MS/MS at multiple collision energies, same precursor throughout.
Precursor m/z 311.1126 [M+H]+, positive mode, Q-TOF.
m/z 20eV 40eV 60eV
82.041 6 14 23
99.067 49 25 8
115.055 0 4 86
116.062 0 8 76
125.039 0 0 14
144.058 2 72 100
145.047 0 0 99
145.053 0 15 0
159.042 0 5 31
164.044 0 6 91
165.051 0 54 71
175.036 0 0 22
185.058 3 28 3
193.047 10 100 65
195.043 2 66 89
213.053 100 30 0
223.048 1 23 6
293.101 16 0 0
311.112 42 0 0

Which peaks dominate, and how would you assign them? 293.101 C14H12F3N4+, 213.053 C11H8F3O+, 195.043 C11H6F3+, 193.047 C11H7F2O+, 185.058 C10H8F3+, 165.051 C10H7F2+, 159.042 C8H6F3+, 125.039 C10H5+
What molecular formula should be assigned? C14H13F3N4O
Best-matching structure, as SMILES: O=C(NCc1nnc[nH]1)C1CC1c1cccc(C(F)(F)F)c1
